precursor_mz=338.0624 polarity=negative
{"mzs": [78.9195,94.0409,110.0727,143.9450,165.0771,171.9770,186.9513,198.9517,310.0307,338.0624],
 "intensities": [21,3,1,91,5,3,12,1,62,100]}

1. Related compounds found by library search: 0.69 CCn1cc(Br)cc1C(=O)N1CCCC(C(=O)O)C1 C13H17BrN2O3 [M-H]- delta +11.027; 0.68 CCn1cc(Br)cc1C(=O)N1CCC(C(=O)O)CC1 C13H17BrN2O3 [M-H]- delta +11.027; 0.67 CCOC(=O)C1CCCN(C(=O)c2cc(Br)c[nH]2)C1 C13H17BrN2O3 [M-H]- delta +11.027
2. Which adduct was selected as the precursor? [M-H]-
3. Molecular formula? C13H18BrN5O
4. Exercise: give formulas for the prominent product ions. 310.0307 C11H13BrN5O-, 186.9513 C5H4BrN2O-, 165.0771 C7H9N4O-, 143.9450 C4H3BrN-, 78.9195 Br-
5. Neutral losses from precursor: C2H4 (ethylene) to 310.0307
6. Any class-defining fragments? 78.9195 = bromide
7. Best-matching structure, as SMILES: CCn1cc(Br)cc1C(=O)NCC(C)c1nncn1C
8. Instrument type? Bruker timsTOF Pro 2
9. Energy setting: stepped 20/40/60 eV
10. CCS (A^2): 173.7
